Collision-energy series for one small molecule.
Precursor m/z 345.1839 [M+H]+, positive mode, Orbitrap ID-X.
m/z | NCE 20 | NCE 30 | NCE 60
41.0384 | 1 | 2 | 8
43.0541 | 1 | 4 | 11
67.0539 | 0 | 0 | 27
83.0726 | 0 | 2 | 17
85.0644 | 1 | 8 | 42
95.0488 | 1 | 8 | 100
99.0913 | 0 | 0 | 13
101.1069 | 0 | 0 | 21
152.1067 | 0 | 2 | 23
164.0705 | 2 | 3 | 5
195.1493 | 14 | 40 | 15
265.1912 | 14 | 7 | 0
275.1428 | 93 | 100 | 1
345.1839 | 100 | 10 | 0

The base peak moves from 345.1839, C16H29N2O4S+, at the lowest energy to 95.0488, C6H7O+, at the highest.
FRAGMENTS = 275.1428 C12H23N2O3S+, 265.1912 C15H25N2O2+, 195.1493 C11H19N2O+, 152.1067 C9H14NO+, 101.1069 C5H13N2+, 99.0913 C5H11N2+, 95.0488 C6H7O+, 85.0644 C5H9O+
FORMULA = C16H28N2O4S
SMILES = CC(C)C(=O)N1CCCN(C(=O)C2(S(C)(=O)=O)CCCC2)CC1
